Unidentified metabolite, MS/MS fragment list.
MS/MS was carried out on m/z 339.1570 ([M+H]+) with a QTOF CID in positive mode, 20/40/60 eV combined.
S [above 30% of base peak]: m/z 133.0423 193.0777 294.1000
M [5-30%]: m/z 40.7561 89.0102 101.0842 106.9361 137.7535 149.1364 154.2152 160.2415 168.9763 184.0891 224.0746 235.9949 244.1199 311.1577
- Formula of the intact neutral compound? C17H18N6O2
- Which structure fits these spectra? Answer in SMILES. CCNC(=O)c1ccc(C)c(NC(=O)c2cnc3c(c2)nnn3C)c1
